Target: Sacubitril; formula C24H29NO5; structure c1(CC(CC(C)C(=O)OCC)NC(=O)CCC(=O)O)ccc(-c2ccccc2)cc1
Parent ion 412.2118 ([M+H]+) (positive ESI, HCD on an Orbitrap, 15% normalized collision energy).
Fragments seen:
266.1534=1.00  295.1691=0.02  348.1590=0.13  366.1694=0.07  412.2119=0.05
